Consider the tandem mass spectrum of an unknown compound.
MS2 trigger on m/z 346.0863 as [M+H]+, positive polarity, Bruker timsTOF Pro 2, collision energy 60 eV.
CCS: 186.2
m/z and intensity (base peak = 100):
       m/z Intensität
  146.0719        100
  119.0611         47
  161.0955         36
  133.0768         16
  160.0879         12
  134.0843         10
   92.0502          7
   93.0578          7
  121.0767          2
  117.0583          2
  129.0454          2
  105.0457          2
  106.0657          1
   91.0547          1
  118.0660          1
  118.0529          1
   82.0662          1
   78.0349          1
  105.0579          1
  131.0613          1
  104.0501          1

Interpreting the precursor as [M+H]+ gives M = 346.0863 - 1.0073, i.e. 345.0790 Da.
Of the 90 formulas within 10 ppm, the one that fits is C16H15N3O4S (+2.0 ppm, RDBE 11).
Fragment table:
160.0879 C9H10N3+, loss of C7H6O4S
146.0719 C8H8N3+, loss of C8H8O4S
133.0768 C8H9N2+, loss of C8H7NO4S
For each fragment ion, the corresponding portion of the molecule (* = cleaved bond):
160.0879 *Nc1ccc2c(C)n(C)nc2c1
Identified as Cc1c2ccc(NS(=O)(=O)c3ccc(C(=O)O)cc3)cc2nn1C (molecular formula C16H15N3O4S).
